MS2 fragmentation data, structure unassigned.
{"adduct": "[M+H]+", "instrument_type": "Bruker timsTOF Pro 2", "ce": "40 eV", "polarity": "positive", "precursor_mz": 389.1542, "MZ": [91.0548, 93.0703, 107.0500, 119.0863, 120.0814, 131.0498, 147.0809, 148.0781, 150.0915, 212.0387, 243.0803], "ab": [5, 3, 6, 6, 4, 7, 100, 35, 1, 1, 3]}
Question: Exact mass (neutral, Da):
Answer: 388.1457
Question: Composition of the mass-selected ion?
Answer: C20H25N2O4S+
Question: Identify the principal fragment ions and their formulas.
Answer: 147.0809 C10H11O+, 131.0498 C9H7O+, 120.0814 C8H10N+, 119.0863 C9H11+, 107.0500 C7H7O+, 91.0548 C7H7+
Question: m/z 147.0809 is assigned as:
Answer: C10H11O+
Question: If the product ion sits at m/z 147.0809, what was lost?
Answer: C10H14N2O3S
Question: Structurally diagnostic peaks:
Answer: 91.0548 = benzyl/tropylium
Question: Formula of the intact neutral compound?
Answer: C20H24N2O4S
Question: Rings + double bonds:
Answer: 10
Question: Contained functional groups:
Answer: amide, phenol, sulfonamide, benzene ring
Question: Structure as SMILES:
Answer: CNS(=O)(=O)c1cc(C(=O)NC2CCCc3c(O)cccc32)cc(C)c1C
Question: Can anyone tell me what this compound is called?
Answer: N-(5-hydroxy-1,2,3,4-tetrahydronaphthalen-1-yl)-3,4-dimethyl-5-(methylsulfamoyl)benzamide
